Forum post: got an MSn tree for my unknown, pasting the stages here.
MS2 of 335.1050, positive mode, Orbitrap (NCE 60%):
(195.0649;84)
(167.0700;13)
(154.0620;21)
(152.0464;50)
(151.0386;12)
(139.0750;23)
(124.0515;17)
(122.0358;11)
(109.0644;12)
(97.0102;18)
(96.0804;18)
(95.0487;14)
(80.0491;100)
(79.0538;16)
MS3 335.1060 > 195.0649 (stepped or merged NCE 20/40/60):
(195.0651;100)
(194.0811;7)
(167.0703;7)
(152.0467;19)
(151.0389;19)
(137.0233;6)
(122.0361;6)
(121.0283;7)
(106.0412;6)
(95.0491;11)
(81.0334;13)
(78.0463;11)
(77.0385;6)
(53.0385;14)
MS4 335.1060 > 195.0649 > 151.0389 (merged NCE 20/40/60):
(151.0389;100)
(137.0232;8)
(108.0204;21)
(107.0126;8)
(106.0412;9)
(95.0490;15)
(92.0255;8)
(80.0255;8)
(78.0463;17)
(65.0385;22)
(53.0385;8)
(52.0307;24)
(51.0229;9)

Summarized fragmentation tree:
C16H19N2O4S+ -(C6H8N2S)-> C10H11O4+ -(C2H4O)-> C8H7O3+
Which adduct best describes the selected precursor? [M+H]+
What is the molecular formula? C16H18N2O4S
Give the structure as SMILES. COc1cc(C(=O)NN=Cc2ccsc2C)cc(OC)c1OC
Common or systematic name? 3,4,5-trimethoxy-N'-[(2-methyl-3-thienyl)methylene]benzohydrazide
